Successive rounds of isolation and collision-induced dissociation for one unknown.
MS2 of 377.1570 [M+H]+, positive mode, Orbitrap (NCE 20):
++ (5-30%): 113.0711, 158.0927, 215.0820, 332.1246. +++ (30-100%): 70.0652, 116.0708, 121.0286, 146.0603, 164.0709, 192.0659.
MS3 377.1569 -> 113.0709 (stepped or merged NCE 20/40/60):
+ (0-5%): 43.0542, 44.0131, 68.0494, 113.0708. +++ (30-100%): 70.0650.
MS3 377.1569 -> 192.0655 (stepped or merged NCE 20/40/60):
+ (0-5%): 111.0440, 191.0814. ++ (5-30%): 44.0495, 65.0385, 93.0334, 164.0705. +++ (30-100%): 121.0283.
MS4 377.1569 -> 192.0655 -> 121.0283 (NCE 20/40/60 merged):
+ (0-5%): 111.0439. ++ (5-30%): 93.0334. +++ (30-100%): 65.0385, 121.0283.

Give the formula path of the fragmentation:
C16H21N6O5+ -(C11H12N4O4)-> C5H9N2O+
{"formula": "C16H20N6O5", "smiles": "CC(C(=O)NC(CCCNC(N)=O)C(=O)O)n1nnc2ccccc2c1=O"}
